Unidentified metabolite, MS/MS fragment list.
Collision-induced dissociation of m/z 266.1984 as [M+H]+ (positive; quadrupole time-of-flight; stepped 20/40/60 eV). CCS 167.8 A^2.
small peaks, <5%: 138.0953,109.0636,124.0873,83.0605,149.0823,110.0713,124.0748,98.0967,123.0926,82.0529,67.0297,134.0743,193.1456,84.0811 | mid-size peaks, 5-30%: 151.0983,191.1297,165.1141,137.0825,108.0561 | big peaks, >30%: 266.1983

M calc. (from [M+H]+): 266.1984 - 1.0073 = 265.1911 Da
Formula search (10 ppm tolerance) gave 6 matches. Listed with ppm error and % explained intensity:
C10H24FN5O2 -1.1 ppm, 10%
C11H28N3O2P -3.0 ppm, 10%
C13H23N5O +3.3 ppm, 96%
C12H27NO5 +8.3 ppm, 62%
Alternative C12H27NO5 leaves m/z 123.0926 unexplained; C13H23N5O annotates it as C7H11N2+.
Best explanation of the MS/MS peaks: C13H23N5O (+3.3 ppm, RDBE 5).
Fragment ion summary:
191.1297 C10H15N4+, loss of C3H9NO
165.1141 C8H13N4+, loss of C5H11NO
151.0983 C7H11N4+, loss of C6H13NO
137.0825 C6H9N4+, loss of C7H15NO
108.0561 C5H6N3+, loss of C8H18N2O
Best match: Cc1cc(N2CCN(CC(C)O)C(C)C2)nc(N)n1 [C13H23N5O]
